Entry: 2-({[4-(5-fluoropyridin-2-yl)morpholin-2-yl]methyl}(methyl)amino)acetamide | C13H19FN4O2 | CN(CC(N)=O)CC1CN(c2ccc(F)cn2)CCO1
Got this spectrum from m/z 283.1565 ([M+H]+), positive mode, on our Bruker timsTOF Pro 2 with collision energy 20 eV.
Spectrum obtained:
139.0675 11 | 151.0678 2 | 169.0783 4 | 195.0936 95 | 238.1360 6 | 283.1576 100
